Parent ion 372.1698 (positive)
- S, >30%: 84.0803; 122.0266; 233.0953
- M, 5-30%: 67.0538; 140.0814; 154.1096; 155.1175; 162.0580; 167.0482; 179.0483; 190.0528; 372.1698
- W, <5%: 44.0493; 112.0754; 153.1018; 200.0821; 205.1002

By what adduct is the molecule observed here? [M+H]+
Possible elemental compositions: C15H25N5O4S (-0.5 ppm), C13H27FN3O6P (+1.0 ppm), C15H22F5N3O2 (-1.9 ppm), C14H23FN7O2P (-2.6 ppm); 38 CHNOPSFCl formulas within 5 ppm
Chemical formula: C15H25N5O4S
Which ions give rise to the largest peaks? 233.0953 C9H17N2O3S+; 190.0528 C7H12NO3S+; 179.0483 C5H11N2O3S+; 155.1175 C8H15N2O+; 140.0814 C6H10N3O+; 122.0266 C3H8NO2S+; 84.0803 C5H10N+; 67.0538 C5H7+
Compound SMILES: CN(C)c1nccnc1OC1CCCN(C(=O)CN(C)S(C)(=O)=O)C1
Which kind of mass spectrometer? Orbitrap ID-X
Which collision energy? NCE 30%
